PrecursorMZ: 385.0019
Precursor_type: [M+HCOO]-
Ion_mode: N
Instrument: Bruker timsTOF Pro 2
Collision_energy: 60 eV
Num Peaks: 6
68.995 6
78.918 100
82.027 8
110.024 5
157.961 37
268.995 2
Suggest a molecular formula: C11H12BrF3N2O2. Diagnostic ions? 78.918 = bromide. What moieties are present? amide, alcohol, pyrrolidine, trifluoromethyl, aryl bromide. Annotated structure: Cn1cc(Br)cc1C(=O)N1CCC(O)(C(F)(F)F)C1.
